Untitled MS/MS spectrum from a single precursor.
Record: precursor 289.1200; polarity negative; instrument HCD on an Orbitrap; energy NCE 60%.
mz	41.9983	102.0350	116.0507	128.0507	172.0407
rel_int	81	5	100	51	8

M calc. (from [M-H]-): 289.1200 + 1.0073 = 290.1273 Da
Got 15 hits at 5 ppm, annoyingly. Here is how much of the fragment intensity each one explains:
C8H18N8O2S -0.2 ppm, 76%
C12H19FN2O5 -1.8 ppm, 33%
C15H18N2O4 +2.1 ppm, 100%
C16H14N6 -2.5 ppm, 64%
C13H20F2N2OS +2.9 ppm, 76%
Result: C15H18N2O4 explains the most MS/MS signal at +2.1 ppm, RDBE 8.
MS2 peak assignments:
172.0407 C10H6NO2-, loss of C5H11NO2
128.0507 C9H6N-, loss of C6H11NO4
116.0507 C8H6N-, loss of C7H11NO4
102.0350 C7H4N-, loss of C8H13NO4
41.9983 CNO-, loss of C14H17NO3; cyanate
Solution: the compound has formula C15H18N2O4 and SMILES C(=O)(NC(Cc1ccccc1C#N)C(=O)O)OC(C)(C)C.
